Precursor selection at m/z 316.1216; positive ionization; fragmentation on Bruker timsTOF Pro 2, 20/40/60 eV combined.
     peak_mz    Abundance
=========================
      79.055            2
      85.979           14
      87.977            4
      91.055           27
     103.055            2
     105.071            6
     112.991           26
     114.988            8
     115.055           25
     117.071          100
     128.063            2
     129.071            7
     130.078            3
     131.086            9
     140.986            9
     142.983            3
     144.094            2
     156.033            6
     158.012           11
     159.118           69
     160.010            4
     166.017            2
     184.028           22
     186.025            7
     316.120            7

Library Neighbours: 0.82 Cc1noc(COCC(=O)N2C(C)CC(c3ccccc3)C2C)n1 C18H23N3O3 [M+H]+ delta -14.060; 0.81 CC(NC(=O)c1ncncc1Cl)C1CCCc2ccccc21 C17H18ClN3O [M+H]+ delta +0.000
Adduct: [M+H]+
Candidate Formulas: C17H18ClN3O (+1.5 ppm), C12H23F2NO2S2 (+1.6 ppm), C11H22FNO6S (-2.7 ppm); 43 CHNOPSFCl formulas within 10 ppm
Formula: C17H18ClN3O
Fragments: 159.118 C12H15+; 117.071 C9H9+; 91.055 C7H7+
Groups: amide; benzene ring; pyrrolidine; pyrimidine; aryl chloride
Smiles: Clc1cncnc1C(=O)N1C(C)CC(c2ccccc2)C1C
